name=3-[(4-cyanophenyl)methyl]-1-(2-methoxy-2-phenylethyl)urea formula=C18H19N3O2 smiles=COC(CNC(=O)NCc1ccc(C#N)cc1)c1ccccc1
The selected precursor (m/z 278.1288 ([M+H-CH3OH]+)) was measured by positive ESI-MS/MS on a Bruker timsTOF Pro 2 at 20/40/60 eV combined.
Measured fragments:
```text
ion at 77.039, 22 = C6H5+
ion at 89.039, 4 = C7H5+
ion at 91.055, 10 = C7H7+
ion at 93.070, 5 = C7H9+
ion at 103.055, 51 = C8H7+
ion at 116.050, 8 = C8H6N+
ion at 119.073, 4 = C8H9N+
ion at 120.081, 100 = C8H10N+
```
